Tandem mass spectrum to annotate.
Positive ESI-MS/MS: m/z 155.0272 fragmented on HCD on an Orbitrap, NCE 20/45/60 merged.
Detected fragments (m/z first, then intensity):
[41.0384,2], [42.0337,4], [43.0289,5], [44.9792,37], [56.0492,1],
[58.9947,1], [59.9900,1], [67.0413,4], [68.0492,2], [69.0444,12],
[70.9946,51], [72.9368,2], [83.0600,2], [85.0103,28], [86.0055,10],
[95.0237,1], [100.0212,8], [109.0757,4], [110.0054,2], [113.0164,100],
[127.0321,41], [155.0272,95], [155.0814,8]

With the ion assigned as [M+H-H2O]+, the free molecule has mass 155.0272 + 17.0033 = 172.0305.
A 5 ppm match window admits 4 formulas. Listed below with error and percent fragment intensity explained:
C6H8N2O2S -0.9 ppm, 98%
C5H10ClFO3 +1.4 ppm, 45%
C4H10FO4P +2.4 ppm, 1%
The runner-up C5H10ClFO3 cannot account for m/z 86.0055, which C6H8N2O2S explains as C3H4NS+.
Taking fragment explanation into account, C6H8N2O2S ranks highest (-0.9 ppm; RDBE 4).
Assigned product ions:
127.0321 C5H7N2S+, loss of carbon monoxide (CO)
113.0164 C4H5N2S+, loss of C2H2O
100.0212 C4H6NS+, loss of C2HNO
86.0055 C3H4NS+, loss of C3H3NO
Proposed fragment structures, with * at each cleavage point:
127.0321 *CCc1csc(N)n1
113.0164 *Cc1csc(N)n1
100.0212 *Cc1csc(*)n1
86.0055 *c1csc(*)n1
Annotated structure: 3-(2-amino-1,3-thiazol-4-yl)propanoic acid (C6H8N2O2S), Nc1nc(CCC(=O)O)cs1
